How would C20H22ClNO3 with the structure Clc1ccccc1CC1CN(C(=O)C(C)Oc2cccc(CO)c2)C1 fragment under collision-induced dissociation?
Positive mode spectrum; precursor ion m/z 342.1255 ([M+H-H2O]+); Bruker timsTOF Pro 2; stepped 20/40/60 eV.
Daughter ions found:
159.0430|1000 C10H7O2+, 257.1291|625, 258.1317|396, 258.1392|390
